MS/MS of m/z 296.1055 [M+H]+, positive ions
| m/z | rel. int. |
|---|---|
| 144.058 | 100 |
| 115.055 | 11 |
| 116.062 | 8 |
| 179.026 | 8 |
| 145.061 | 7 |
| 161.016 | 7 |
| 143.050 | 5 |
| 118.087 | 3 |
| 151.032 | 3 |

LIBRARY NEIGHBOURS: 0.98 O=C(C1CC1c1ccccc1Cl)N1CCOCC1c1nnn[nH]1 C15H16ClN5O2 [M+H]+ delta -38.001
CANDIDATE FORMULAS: C15H18ClNO3 (+2.4 ppm), C9H19ClN5O2P (+5.9 ppm), C10H18FN3O4S (-6.7 ppm), C16H13N3O3 (+8.6 ppm); 36 CHNOPSFCl formulas within 10 ppm
FORMULA: C15H18ClNO3
FRAGMENTS: 179.026 C10H8ClO+; 161.016 C10H6Cl+; 143.050 C10H7O+; 116.062 C9H8+; 115.055 C9H7+
SMILES: CCN(CCC(=O)O)C(=O)C1CC1c1ccccc1Cl
INSTRUMENT: Bruker timsTOF Pro 2
COLLISION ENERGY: 40 eV
CCS: 164.5
